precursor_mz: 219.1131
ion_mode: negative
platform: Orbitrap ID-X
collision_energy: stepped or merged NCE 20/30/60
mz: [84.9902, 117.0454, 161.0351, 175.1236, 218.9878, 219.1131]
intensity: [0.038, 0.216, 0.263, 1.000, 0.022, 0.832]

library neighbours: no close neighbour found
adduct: [M-H]-
candidate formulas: C7H17ClN6 (+0.2 ppm), C12H16N2O2 (-3.6 ppm)
formula: C12H16N2O2
fragments: 175.1236 C11H15N2-, 161.0351 C8H5N2O2-, 117.0454 C7H5N2-
smiles: CC1CCCCN1c1cc(C(=O)O)ccn1
